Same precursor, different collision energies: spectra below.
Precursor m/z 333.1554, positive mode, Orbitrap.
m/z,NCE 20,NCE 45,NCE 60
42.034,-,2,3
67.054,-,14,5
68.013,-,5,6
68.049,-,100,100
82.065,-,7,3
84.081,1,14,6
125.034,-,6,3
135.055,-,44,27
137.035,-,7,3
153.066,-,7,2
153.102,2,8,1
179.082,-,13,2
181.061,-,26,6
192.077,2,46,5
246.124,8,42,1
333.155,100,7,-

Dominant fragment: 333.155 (C16H21N4O4+) at low energy, 68.049 (C4H6N+) at high energy.
- Which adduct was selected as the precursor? [M+H]+
- For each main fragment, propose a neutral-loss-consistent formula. 246.124 C13H16N3O2+, 192.077 C9H10N3O2+, 181.061 C8H9N2O3+, 179.082 C9H11N2O2+, 135.055 C7H7N2O+, 84.081 C5H10N+, 68.049 C4H6N+, 67.054 C5H7+
- Predicted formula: C16H20N4O4
- Molecular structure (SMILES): O=C(c1cc(=O)[nH]c(C2CC2)n1)N1CCC(N2CCOC2=O)CC1
